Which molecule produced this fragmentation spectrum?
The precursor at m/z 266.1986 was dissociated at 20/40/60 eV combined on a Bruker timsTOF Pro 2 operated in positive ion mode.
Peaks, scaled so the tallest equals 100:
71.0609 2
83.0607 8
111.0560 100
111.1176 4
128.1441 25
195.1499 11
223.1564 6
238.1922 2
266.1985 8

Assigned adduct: [M+H]+. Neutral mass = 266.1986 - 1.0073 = 265.1913 Da.
10 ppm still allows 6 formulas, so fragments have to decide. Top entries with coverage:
C10H24FN5O2 -0.3 ppm, 32%
C11H28N3O2P -2.2 ppm, 20%
C13H23N5O +4.0 ppm, 100%
C10H27N5OS -8.7 ppm, 20%
C12H27NO5 +9.1 ppm, 20%
C13H23N5O accounts for the largest share of fragment intensity and is selected (+4.0 ppm, RDBE 5).
Consistent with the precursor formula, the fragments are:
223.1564 C11H19N4O+, loss of C2H5N
128.1441 C8H18N+, loss of C5H6N4O
111.1176 C8H15+, loss of C5H9N5O
With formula C13H23N5O, the structure that explains the spectrum is C(CN)n1cc(C(=O)NCCC2CCCCC2)nn1.
